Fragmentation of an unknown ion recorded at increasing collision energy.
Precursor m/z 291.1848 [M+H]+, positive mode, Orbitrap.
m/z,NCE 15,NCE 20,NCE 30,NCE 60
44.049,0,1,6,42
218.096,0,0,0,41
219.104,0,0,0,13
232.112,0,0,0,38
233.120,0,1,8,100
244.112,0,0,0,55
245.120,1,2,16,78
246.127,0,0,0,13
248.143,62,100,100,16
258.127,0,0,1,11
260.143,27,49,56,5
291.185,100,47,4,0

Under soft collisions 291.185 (C20H23N2+) leads; under hard collisions 233.120 (C17H15N+) leads.
Fragments: 260.143 C19H18N+, 258.127 C19H16N+, 248.143 C18H18N+, 246.127 C18H16N+, 245.120 C18H15N+, 244.112 C18H14N+, 233.120 C17H15N+, 232.112 C17H14N+
Formula: C20H22N2
Smiles: CN1CCC(=C2c3ccccc3CCc3cccnc32)CC1
Name: Azatadine
